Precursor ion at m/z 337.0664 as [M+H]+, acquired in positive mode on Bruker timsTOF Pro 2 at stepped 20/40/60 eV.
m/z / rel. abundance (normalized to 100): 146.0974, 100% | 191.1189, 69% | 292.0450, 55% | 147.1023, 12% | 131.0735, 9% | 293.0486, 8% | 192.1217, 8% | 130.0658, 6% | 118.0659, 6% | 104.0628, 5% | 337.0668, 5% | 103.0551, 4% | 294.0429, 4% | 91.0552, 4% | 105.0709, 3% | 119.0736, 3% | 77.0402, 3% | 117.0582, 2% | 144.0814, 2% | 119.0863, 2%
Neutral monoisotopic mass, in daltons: 336.0586. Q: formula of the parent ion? C14H18BrN4O+. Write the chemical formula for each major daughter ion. 292.0450 C13H15BrN3+; 191.1189 C11H15N2O+; 146.0974 C10H12N+; 131.0735 C9H9N+; 130.0658 C9H8N+; 118.0659 C8H8N+; 104.0628 C8H8+; 103.0551 C8H7+. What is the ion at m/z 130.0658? C9H8N+. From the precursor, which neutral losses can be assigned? CH3NO (formamide (or NH3 + CO)) to 292.0450. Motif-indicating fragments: 91.0552 = benzyl/tropylium, 77.0402 = phenyl. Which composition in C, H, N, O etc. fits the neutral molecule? C14H17BrN4O. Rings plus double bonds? 8. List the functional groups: amide; aniline nitrogen; benzene ring; pyrazole; aryl bromide. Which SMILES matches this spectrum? CC(Nc1ccc(CCn2cc(Br)cn2)cc1)C(N)=O.
